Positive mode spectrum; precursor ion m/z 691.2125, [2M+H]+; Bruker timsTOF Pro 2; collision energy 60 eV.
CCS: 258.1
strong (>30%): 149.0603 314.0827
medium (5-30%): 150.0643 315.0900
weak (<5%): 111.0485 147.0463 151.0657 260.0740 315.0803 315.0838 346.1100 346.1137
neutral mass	345.1013
formula	C18H16FNO5
smiles	COC(=O)c1cc(NC(=O)Cc2ccc3c(c2)OCCO3)ccc1F
name	methyl 5-[2-(2,3-dihydro-1,4-benzodioxin-6-yl)acetamido]-2-fluorobenzoate
